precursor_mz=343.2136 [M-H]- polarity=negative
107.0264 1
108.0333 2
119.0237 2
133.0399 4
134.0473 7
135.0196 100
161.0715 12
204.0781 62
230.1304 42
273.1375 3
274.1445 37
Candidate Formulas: C9H26F2N10O2 (+0.1 ppm), C19H28N4O2 (-1.0 ppm), C16H29FN4O3 (-4.3 ppm), C16H31F3O4 (+10.0 ppm); 22 CHNOPSFCl formulas within 10 ppm
Formula: C19H28N4O2
Precursor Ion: C19H27N4O2-
Fragments: 230.1304 C13H16N3O-, 204.0781 C10H10N3O2-, 135.0196 C6H3N2O2-
Rdbe: 8
Smiles: O=C(Nc1ccc(OC2CCCC2)nc1)N1CCC(N2CCCC2)C1
Instrument: Bruker timsTOF Pro 2
Collision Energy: 40 eV
Ccs: 202.2
